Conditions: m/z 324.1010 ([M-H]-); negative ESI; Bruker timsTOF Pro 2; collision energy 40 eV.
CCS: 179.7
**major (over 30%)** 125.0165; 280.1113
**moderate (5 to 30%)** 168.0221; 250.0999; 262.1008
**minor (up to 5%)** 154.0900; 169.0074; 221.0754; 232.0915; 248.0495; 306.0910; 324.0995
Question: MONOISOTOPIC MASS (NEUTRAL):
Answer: 325.1081
Question: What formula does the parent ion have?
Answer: C16H19ClNO4-
Question: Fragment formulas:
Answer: 280.1113 C15H19ClNO2-, 250.0999 C14H17ClNO-, 125.0165 C7H6Cl-
Question: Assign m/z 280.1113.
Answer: C15H19ClNO2-
Question: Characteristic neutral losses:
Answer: CO2 (carbon dioxide) to 280.1113
Question: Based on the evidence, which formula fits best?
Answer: C16H20ClNO4
Question: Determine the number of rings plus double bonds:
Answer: 7
Question: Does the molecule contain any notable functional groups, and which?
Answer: carboxylic acid; amide; benzene ring; aryl chloride
Question: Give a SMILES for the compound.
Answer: Cc1cc(C(=O)NCC2(CC(=O)O)CCOCC2)ccc1Cl
